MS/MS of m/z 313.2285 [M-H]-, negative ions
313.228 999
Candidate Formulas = C20H30N2O (-0.1 ppm), C10H28F2N8O (+1.2 ppm), C17H31FN2O2 (-3.8 ppm), C15H30F4N2 (+4.0 ppm); 5 CHNOPSFCl formulas within 5 ppm
Formula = C20H30N2O
Precursor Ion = C20H29N2O-
Instrument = Orbitrap ID-X
Collision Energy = NCE 20%
